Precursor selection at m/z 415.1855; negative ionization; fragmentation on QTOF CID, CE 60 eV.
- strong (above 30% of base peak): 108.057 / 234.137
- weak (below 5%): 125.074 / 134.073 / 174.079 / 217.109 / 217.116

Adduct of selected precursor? [M+HCOO]-. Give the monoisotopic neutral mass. 370.1866. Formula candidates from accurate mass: C20H29F2O2P (-0.1 ppm), C17H22N8O2 (+2.0 ppm), C18H31N2O2PS (+7.9 ppm); 62 CHNOPSFCl formulas within 10 ppm. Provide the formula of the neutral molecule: C17H22N8O2. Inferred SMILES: C1CCC(NC(=O)c2cnc(NC)cn2)C1NC(=O)c1cnc(NC)cn1.
